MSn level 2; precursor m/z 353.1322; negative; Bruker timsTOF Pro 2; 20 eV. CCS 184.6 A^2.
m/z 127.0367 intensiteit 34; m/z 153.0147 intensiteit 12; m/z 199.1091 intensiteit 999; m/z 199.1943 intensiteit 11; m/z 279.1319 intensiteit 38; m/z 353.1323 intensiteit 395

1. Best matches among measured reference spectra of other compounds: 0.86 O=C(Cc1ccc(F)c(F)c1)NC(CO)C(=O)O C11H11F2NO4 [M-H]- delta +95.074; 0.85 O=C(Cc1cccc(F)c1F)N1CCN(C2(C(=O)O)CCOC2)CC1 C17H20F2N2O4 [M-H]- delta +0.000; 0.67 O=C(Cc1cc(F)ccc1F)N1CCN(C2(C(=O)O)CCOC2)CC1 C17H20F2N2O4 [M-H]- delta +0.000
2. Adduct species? [M-H]-
3. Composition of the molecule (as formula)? C17H20F2N2O4
4. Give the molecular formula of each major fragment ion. 279.1319 C15H17F2N2O-, 199.1091 C9H15N2O3-, 127.0367 C7H5F2-
5. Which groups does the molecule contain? carboxylic acid, amide, tertiary amine, benzene ring, piperazine, aryl fluoride
6. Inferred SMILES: O=C(Cc1ccc(F)c(F)c1)N1CCN(C2(C(=O)O)CCOC2)CC1
7. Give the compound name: 3-{4-[2-(3,4-difluorophenyl)acetyl]piperazin-1-yl}oxolane-3-carboxylic acid
